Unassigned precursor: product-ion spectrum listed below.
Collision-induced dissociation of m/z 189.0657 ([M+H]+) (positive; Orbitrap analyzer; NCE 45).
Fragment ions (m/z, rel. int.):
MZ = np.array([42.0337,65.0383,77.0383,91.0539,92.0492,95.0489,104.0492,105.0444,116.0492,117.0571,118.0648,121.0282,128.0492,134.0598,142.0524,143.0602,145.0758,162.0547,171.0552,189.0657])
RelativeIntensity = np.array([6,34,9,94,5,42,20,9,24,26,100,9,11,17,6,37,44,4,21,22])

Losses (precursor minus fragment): H2O (water) to 171.0552; CO2 (carbon dioxide) to 145.0758; CH2O2 (formic acid (or H2O + CO)) to 143.0602
What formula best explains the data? C10H8N2O2
Report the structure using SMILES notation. c1c(C(=O)O)cccc1-n1cccn1
Annotated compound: 3-(1H-pyrazol-1-yl)benzoic acid
